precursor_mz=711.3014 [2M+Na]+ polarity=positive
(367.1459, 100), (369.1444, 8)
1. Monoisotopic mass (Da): 344.1558
2. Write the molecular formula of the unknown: C19H24N2O2S
3. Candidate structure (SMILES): CC(C)CC(NC(=O)CNC(=O)Cc1ccccc1)c1cccs1
4. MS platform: Bruker timsTOF Pro 2
5. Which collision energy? 20/40/60 eV combined
6. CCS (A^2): 272.8
